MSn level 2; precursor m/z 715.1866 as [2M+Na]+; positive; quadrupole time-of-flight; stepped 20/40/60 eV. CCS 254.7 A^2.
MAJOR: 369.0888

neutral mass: 346.0987
formula: C17H18N2O4S
precursor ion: C34H36N4NaO8S2+
